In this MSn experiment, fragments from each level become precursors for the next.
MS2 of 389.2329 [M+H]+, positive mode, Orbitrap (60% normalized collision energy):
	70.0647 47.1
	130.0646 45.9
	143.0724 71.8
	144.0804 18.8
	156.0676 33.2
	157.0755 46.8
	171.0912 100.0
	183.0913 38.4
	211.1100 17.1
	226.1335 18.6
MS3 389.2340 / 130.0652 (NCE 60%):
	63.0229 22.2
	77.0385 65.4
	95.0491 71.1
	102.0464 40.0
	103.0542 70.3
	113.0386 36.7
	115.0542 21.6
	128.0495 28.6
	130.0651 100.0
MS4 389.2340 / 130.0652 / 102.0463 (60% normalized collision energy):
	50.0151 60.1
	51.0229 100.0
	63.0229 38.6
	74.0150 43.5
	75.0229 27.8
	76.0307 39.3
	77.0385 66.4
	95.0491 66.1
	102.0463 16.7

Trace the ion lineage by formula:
C24H29N4O+, minus C15H21N3O gives C9H8N+, minus CH2N gives C8H6+
{"formula": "C24H28N4O", "smiles": "Cc1cc(C)c(NC(=O)CN2CCN(c3ccnc4ccccc34)CC2)c(C)c1"}
